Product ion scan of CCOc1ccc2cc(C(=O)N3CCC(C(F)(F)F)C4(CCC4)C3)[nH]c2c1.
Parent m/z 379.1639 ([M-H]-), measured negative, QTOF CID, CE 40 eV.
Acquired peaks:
**high [over 30%]** 302.0870 322.0934 350.1242 330.1181 131.0377
**mid [5 to 30%]** 159.0326 359.1571 379.1635 262.0753 310.1128
**low [up to 5%]** 158.0250 311.1685 290.1063 309.1060 234.0797
Collision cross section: 200.1
